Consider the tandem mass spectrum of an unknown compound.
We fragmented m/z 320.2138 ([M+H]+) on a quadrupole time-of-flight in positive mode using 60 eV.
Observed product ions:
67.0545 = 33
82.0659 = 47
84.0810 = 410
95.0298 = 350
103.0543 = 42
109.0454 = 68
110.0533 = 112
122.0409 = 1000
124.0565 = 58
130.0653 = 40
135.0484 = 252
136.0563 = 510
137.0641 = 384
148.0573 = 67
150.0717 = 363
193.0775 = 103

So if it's [M+H]+, the molecule itself is 320.2138 - 1.0073 = 319.2065 Da.
Exam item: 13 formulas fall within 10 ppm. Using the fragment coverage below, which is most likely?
C18H26FN3O +1.7 ppm, 97%
C11H23F2N9 +6.5 ppm, 47%
C13H29N5O2S +7.3 ppm, 81%
No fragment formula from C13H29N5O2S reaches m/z 95.0298, yet C18H26FN3O explains it as C6H4F+.
C18H26FN3O accounts for the largest share of fragment intensity and is selected (+1.7 ppm, RDBE 7).
Annotated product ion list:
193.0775 C10H10FN2O+, loss of C8H17N
150.0717 C9H9FN+, loss of C9H18N2O
137.0641 C8H8FN+, loss of C10H19N2O
136.0563 C8H7FN+, loss of C10H20N2O
135.0484 C8H6FN+, loss of C10H21N2O
122.0409 C7H5FN+, loss of C11H22N2O
109.0454 C7H6F+, loss of C11H21N3O; fluorobenzyl
95.0298 C6H4F+, loss of C12H23N3O
84.0810 C5H10N+, loss of C13H17FN2O; tetrahydropyridinium (piperidine type)
Q: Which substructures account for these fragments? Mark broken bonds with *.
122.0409 *C(*)Nc1ccc(F)cc1
95.0298 *c1ccc(F)cc1
84.0810 *C1CCN(*)CC1
Solution: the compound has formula C18H26FN3O and SMILES O=C(NCC1CCCC1)N1CCC(Nc2ccc(F)cc2)CC1.
